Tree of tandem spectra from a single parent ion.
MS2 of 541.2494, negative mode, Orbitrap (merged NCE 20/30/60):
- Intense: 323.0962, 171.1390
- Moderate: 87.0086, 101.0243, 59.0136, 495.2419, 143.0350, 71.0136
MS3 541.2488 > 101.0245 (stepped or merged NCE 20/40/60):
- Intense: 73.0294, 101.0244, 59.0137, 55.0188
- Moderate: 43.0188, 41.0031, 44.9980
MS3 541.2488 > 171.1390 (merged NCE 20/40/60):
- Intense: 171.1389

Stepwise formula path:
C23H41O14- -(C19H36O11)-> C4H5O3-
C23H41O14- -(C13H22O12)-> C10H19O2-
- Adduct: [M+HCOO]-
- Neutral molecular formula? C22H40O12
- Elucidated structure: CC(C)CCCCCCC(=O)OCC1OC(OC2OC(CO)C(O)C(O)C2O)C(O)C(O)C1O
